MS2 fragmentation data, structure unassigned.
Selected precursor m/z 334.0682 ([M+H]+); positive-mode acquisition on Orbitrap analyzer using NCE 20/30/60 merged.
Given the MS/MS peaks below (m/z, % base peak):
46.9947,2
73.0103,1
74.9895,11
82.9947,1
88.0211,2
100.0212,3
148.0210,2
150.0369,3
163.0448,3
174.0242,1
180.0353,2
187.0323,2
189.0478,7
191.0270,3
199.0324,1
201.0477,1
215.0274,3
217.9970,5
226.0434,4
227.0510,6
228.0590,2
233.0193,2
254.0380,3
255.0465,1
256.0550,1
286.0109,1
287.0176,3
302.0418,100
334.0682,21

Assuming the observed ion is [M+H]+, M is 334.0682 - 1.0073 = 333.0609 Da.
Note: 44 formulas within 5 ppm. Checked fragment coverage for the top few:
C10H18F2NO5PS -0.6 ppm, 95%
C15H15N3O2S2 +1.1 ppm, 100%
C14H17ClFNO3S +2.3 ppm, 100%
C13H17FNO4PS +2.8 ppm, 100%
C10H10F3N7OS -3.1 ppm, 95%
Coverage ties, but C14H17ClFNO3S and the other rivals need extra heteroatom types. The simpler C15H15N3O2S2 is right (+1.1 ppm; RDBE 10).
Assigned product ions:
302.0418 C14H12N3OS2+, loss of methanol (CH4O)
254.0380 C13H8N3OS+, loss of C2H8OS
226.0434 C12H8N3S+, loss of C3H8O2S
Fragment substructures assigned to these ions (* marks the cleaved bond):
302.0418 *C(=O)c1c(SC)nn(-c2nc3c(C)cccc3s2)c1C
254.0380 *C(=O)c1c(*)nn(-c2nc3c(C)cccc3s2)c1C
226.0434 *c1nn(-c2nc3c(C)cccc3s2)c(C)c1*
The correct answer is methyl 5-methyl-1-(4-methyl-1,3-benzothiazol-2-yl)-3-(methylsulfanyl)-1H-pyrazole-4-carboxylate, C15H15N3O2S2, SMILES COC(=O)c1c(SC)nn(-c2nc3c(C)cccc3s2)c1C.
